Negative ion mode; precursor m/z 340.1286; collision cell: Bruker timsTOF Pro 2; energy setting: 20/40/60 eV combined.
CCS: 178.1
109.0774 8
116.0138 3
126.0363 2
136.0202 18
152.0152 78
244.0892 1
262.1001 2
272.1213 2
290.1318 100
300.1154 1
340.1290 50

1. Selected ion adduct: [M-H]-
2. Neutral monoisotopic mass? 341.1351
3. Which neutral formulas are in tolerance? C19H20FN3S (-0.9 ppm), C16H18F3N3O2 (+2.2 ppm), C13H22ClF6N (+4.0 ppm), C14H23N5OS2 (+4.3 ppm), C11H19ClF3N7 (+4.8 ppm); 56 CHNOPSFCl formulas within 10 ppm
4. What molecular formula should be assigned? C16H18F3N3O2
5. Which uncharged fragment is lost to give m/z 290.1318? CF2
6. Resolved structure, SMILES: CCn1nc(C(C)C)cc1C(=O)Nc1ccc(F)cc1OC(F)F
7. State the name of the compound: N-[2-(difluoromethoxy)-4-fluorophenyl]-1-ethyl-3-(propan-2-yl)-1H-pyrazole-5-carboxamide
